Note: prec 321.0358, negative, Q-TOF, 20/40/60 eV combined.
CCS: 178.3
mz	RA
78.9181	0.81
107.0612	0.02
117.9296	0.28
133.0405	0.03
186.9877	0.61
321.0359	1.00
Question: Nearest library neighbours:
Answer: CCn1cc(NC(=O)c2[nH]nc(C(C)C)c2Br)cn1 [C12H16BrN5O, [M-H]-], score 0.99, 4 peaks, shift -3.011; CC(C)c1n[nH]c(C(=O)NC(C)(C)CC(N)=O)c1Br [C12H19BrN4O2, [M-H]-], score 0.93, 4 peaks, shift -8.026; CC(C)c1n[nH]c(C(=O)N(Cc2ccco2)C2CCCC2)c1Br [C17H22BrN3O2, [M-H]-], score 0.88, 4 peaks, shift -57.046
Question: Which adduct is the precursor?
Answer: [M-H]-
Question: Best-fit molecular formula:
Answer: C13H15BrN4O
Question: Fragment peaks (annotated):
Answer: 186.9877 C6H8BrN2-, 78.9181 Br-
Question: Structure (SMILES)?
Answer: Cc1ccncc1NC(=O)c1[nH]nc(C(C)C)c1Br
